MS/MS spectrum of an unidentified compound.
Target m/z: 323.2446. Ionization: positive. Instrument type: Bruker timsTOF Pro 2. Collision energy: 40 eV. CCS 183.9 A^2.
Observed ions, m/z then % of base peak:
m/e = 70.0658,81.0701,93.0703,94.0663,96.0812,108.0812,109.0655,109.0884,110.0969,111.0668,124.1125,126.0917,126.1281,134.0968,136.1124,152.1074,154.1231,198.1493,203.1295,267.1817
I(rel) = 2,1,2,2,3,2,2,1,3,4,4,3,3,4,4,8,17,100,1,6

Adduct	[M+H]+
Formula	C17H30N4O2
Groups	alcohol, tertiary amine, piperidine
Smiles	CCOC1CC(O)C12CCN(Cc1ncnn1C(C)(C)C)CC2
